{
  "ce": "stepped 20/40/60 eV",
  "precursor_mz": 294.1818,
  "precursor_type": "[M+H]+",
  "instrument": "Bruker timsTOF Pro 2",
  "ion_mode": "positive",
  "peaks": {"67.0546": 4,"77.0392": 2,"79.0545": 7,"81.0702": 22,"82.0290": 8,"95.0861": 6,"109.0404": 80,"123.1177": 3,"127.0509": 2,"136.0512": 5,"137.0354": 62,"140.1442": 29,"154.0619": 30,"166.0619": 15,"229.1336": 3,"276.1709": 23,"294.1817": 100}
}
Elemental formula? C15H23N3O3
Enter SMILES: COc1cnc(C(=O)NCC2(CCO)CCCCC2)nc1
Which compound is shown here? N-{[1-(2-hydroxyethyl)cyclohexyl]methyl}-5-methoxypyrimidine-2-carboxamide
